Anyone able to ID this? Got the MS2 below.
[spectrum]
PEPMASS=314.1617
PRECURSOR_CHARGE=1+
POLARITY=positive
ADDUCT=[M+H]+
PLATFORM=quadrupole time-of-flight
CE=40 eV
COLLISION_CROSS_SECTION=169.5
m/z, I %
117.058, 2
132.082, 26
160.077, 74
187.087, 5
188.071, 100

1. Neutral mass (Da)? 313.1539
2. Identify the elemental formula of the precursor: C16H20N5O2+
3. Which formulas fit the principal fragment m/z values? 188.071 C11H10NO2+; 160.077 C10H10NO+; 132.082 C9H10N+
4. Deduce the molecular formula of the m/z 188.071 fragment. C11H10NO2+
5. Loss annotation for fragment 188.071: C5H10N4
6. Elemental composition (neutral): C16H19N5O2
7. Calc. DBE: 10
8. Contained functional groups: amide; lactam; benzene ring
9. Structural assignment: Cc1nnc(C(C)NC(=O)c2ccccc2N2CCCC2=O)[nH]1
10. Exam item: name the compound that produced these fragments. N-[1-(5-methyl-4H-1,2,4-triazol-3-yl)ethyl]-2-(2-oxopyrrolidin-1-yl)benzamide
